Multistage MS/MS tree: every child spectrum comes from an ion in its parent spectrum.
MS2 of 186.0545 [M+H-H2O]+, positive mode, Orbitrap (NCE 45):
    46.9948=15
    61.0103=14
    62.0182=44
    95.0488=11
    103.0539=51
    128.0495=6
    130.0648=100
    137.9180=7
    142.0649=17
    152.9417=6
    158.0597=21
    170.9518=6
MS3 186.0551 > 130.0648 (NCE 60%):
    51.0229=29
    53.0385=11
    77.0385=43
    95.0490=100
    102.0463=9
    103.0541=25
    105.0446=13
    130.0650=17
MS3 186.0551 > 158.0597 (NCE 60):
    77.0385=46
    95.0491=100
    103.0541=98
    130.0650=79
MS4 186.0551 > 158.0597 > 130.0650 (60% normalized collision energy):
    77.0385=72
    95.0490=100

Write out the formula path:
C11H8NO2+ -(C2O2)-> C9H8N+
C11H8NO2+ -(CO)-> C10H8NO+ -(CO)-> C9H8N+
{"formula": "C11H9NO3", "smiles": "Cc1cccc2c(=O)c(C(=O)O)c[nH]c12"}
